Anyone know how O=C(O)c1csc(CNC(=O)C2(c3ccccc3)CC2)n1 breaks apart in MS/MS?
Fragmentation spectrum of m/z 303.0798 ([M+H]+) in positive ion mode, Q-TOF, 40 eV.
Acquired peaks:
- above 30% of base peak: 115.055 [C9H7+], 117.071 [C9H9+]
- 5-30%: 91.055 [C7H7+]
CCS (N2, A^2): 170.7
